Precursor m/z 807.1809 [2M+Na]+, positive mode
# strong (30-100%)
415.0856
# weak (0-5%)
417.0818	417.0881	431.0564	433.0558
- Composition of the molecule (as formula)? C19H21ClN2O3S
- Instrument: Bruker timsTOF Pro 2
- Collision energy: 20 eV
- Collision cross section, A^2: 265.5
